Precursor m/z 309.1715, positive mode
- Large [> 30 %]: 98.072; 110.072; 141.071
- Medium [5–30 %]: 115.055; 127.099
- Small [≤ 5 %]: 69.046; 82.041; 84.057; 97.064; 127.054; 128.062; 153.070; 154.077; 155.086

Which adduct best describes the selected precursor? [M+H]+
Neutral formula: C18H20N4O
Fragment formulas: 155.086 C12H11+; 141.071 C11H9+; 127.099 C5H11N4+; 110.072 C5H8N3+; 98.072 C4H8N3+
Putative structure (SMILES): C(=O)(CCc1ccc2ccccc2c1)NCCc1nncn1C
Instrument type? Bruker timsTOF Pro 2
CE: 60 eV
CCS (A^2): 163.7
